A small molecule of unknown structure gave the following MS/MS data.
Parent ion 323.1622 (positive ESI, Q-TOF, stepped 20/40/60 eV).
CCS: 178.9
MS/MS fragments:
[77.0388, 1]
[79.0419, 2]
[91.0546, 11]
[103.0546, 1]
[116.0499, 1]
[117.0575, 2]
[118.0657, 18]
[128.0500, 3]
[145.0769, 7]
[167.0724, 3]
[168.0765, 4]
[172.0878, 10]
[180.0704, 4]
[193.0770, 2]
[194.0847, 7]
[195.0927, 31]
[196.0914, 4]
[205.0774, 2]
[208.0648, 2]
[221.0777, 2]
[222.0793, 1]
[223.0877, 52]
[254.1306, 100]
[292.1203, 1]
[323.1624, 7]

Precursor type [M+H]+; M(neutral) = 323.1622 - 1.0073 = 322.1549 Da.
For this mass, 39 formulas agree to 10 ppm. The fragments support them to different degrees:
C9H20ClFN10 +1.3 ppm, 71%
C17H18N6O +2.2 ppm, 95%
C9H22N8O3S +4.2 ppm, 87%
best_formula=C17H18N6O ppm_error=+2.2 rdbe=12
Observed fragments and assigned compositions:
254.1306 C15H16N3O+, loss of C2H3N3
223.0877 C14H11N2O+, loss of C3H8N4
195.0927 C13H11N2+, loss of C4H8N4O
118.0657 C8H8N+, loss of C9H11N5O
91.0546 C7H7+, loss of C10H12N6O; benzyl/tropylium
Structural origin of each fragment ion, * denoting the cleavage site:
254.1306 *Cc1ccc(CNc2ncccc2C(=O)NC)cc1
223.0877 *Cc1ccc(CNc2ncccc2C(*)=O)cc1
195.0927 *Cc1ccc(CNc2ncccc2*)cc1
118.0657 *Cc1ccc(CN*)cc1
Compound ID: N-methyl-2-[({4-[(1H-1,2,4-triazol-1-yl)methyl]phenyl}methyl)amino]pyridine-3-carboxamide; molecular formula C17H18N6O; SMILES CNC(=O)c1cccnc1NCc1ccc(Cn2cncn2)cc1
